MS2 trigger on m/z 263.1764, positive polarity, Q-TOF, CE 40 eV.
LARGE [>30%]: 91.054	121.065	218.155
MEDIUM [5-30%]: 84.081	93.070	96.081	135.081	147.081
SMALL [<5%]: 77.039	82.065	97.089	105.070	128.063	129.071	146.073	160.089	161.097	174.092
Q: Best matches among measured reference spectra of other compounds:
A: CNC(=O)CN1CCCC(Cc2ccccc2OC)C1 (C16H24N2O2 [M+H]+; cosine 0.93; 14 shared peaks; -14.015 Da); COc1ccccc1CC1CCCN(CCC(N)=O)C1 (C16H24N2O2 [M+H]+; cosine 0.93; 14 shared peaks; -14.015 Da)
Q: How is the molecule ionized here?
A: [M+H]+
Q: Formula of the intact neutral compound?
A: C15H22N2O2
Q: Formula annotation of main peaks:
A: 218.155 C14H20NO+, 121.065 C8H9O+, 91.054 C7H7+
Q: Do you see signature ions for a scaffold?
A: 91.054 = benzyl/tropylium; 84.081 = tetrahydropyridinium (piperidine type)
Q: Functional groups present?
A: amide; methoxy; tertiary amine; benzene ring; piperidine
Q: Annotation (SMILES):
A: COc1ccccc1CC1CCCN(CC(N)=O)C1
